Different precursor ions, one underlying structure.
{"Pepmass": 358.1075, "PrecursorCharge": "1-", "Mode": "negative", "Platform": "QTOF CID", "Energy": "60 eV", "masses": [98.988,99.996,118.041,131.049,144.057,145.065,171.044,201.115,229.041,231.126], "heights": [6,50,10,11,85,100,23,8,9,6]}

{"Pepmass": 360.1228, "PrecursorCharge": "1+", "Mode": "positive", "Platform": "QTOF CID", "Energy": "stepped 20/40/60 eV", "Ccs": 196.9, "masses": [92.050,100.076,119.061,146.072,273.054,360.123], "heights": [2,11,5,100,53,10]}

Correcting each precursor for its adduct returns 359.1148 from 358.1075 as [M-H]-; 359.1155 from 360.1228 as [M+H]+.
Determine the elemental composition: C17H18ClN5O2
Assign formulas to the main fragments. from the [M-H]- precursor, 231.126 C12H15N4O-, 201.115 C11H13N4-, 144.057 C8H6N3-, 99.996 C4H3ClN-, 98.988 C4H2ClN-
Compound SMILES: O=C(Nc1ccc2nc(CN3CCOCC3)[nH]c2c1)c1cc(Cl)c[nH]1
Can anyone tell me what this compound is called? 4-chloro-N-{2-[(morpholin-4-yl)methyl]-1H-1,3-benzodiazol-6-yl}-1H-pyrrole-2-carboxamide
